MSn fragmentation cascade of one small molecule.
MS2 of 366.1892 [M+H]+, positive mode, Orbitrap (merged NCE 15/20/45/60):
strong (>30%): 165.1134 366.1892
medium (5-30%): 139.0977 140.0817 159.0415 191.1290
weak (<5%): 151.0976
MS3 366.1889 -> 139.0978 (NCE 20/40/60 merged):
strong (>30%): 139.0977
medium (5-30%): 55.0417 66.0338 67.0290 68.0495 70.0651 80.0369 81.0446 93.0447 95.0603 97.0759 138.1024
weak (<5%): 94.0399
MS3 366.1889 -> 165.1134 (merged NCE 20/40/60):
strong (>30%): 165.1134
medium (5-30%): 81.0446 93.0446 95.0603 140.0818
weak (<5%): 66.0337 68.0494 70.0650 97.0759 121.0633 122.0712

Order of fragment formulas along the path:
C18H23F3N5+ -(C12H12F3N)-> C6H11N4+
C18H23F3N5+ -(C10H10F3N)-> C8H13N4+
FORMULA: C18H22F3N5
SMILES: CN(C)c1ccnc(N2CCN(Cc3ccccc3C(F)(F)F)CC2)n1
